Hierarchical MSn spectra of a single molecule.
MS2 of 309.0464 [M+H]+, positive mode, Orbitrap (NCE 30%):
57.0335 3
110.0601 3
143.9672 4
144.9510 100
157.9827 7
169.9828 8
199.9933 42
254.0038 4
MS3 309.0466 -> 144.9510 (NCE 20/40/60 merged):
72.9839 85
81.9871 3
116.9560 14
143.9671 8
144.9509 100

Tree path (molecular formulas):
C14H14ClN2O2S+ -(C9H12N2O)-> C5H2ClOS+
Molecular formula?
C14H13ClN2O2S
Any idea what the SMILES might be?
Cc1cc(OC2CN(C(=O)c3ccc(Cl)s3)C2)ccn1
Name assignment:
4-{[1-(5-chlorothiophene-2-carbonyl)azetidin-3-yl]oxy}-2-methylpyridine
